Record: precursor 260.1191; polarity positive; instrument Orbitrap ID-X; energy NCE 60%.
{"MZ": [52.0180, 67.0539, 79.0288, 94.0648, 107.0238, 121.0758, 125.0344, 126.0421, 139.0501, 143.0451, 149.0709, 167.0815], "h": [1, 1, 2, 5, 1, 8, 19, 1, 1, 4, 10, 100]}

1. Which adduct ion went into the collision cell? [M+H]+
2. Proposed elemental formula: C14H14FN3O
3. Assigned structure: O=C(Nc1ccccc1F)c1cn2c(n1)CCCC2
